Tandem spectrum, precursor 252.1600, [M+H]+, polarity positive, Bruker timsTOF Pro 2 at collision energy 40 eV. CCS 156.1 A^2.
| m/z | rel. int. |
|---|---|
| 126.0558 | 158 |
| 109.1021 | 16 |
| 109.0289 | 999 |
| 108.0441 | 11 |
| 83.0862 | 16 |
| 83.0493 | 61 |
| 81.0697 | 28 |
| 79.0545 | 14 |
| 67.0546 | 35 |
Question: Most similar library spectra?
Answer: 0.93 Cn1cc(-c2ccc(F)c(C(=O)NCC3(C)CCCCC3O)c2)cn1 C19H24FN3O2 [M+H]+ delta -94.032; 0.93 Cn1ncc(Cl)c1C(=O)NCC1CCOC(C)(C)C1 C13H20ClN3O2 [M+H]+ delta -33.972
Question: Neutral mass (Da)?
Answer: 251.1521
Question: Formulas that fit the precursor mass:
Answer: C11H22FNO4 (-2.2 ppm), C14H21NO3 (+2.3 ppm), C12H23F2NS (+3.2 ppm), C9H22ClN5O (+5.7 ppm), C12H18FN5 (-7.6 ppm); 8 CHNOPSFCl formulas within 10 ppm
Question: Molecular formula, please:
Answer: C14H21NO3
Question: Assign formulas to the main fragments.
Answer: 126.0558 C6H8NO2+; 109.0289 C6H5O2+; 83.0493 C5H7O+; 67.0546 C5H7+
Question: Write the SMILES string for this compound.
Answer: CCC(NC(=O)c1ccc(C)o1)C1CCOCC1
Question: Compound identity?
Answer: 5-methyl-N-[1-(oxan-4-yl)propyl]furan-2-carboxamide
